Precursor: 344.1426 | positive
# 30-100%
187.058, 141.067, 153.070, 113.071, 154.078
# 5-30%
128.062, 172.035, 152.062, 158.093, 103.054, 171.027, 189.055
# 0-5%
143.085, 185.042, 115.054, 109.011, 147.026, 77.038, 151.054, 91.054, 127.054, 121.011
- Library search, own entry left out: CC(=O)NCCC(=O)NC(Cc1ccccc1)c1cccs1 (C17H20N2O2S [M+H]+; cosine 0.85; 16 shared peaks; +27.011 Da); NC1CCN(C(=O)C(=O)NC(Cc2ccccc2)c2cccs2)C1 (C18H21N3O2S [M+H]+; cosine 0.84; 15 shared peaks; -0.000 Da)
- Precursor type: [M+H]+
- Candidate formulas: C18H21N3O2S (-0.4 ppm), C11H18FN9OS (+4.1 ppm), C12H19FN7O2P (+9.1 ppm), C11H21F3N5O2P (-9.2 ppm); 59 CHNOPSFCl formulas within 10 ppm
- Identify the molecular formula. C18H21N3O2S
- Do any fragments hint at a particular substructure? 77.038 = phenyl
- SMILES: O=C(CN1CCCNC1=O)NC(Cc1ccccc1)c1cccs1
- Instrument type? Bruker timsTOF Pro 2
- Collision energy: stepped 20/40/60 eV
- Collision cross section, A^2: 179.9
